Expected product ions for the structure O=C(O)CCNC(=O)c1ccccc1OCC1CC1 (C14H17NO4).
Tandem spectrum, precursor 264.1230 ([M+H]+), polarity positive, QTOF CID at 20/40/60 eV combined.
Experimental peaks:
MAJOR, >30% | 121.0290 [C7H5O2+] / 175.0761 [C11H11O2+]
MODERATE, 5-30% | 90.0556 [C3H8NO2+] / 93.0337 [C6H5O+] / 131.0493 [C9H7O+] / 133.0292 [C8H5O2+] / 144.1020 / 147.0812 [C10H11O+] / 150.0553 [C8H8NO2+] / 192.0655 [C10H10NO3+] / 210.0763 [C10H12NO4+]
MINOR, <5% | 65.0387 [C5H5+] / 91.0547 [C7H7+] / 133.0657 [C9H9O+]
